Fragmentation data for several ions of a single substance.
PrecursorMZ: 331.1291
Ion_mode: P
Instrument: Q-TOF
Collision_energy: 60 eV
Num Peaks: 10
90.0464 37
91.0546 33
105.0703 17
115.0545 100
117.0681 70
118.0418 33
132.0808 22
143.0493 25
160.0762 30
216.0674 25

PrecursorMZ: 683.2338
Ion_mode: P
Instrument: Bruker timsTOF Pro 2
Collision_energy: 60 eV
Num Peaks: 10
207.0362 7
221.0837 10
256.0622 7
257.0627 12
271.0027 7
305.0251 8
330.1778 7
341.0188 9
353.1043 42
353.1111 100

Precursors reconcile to 330.1218 from 331.1291 as [M+H]+; 330.1223 from 683.2338 as [2M+Na]+.
Q: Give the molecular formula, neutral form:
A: C17H18N2O5
Q: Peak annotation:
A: from the [2M+Na]+ precursor, 353.1111 C17H18N2NaO5+; 256.0622 C14H10NO4+
Q: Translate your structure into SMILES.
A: C1CC(C(=O)O)N(C(=O)c2ccc(CC3CC(=O)NC3=O)cc2)C1
